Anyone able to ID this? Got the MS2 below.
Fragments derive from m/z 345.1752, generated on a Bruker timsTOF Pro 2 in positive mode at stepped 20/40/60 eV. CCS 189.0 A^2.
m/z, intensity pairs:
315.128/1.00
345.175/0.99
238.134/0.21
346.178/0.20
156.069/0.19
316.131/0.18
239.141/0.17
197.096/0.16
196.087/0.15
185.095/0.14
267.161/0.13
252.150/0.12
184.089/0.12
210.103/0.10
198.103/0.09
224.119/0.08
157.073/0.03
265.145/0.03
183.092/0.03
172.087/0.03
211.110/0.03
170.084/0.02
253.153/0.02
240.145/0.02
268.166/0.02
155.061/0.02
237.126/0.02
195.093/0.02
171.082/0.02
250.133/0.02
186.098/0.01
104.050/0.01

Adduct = [M+H]+
Formula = C18H24N4OS
Smiles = N(CC1CCN(c2ccnc(-c3ccccc3)n2)CC1)=S(C)(C)=O
